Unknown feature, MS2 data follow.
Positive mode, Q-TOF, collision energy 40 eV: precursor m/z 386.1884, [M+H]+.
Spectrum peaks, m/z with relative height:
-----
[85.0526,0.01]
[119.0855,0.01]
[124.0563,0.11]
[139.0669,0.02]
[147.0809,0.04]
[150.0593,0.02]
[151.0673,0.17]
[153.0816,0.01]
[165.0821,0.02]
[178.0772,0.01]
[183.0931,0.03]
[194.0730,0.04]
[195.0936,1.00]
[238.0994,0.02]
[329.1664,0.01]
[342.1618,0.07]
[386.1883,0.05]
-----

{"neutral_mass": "385.1802", "precursor_ion": "C21H25FN3O3+", "fragments": "342.1618 C19H21FN3O2+; 195.0936 C10H12FN2O+; 151.0673 C8H8FN2+", "formula": "C21H24FN3O3", "rdbe": "11", "groups": "amide; benzene ring; pyridine; morpholine; aryl fluoride", "smiles": "Cc1cc2c(cc1C)OC(C(=O)NCc1cnc(N3CCOCC3)c(F)c1)C2"}
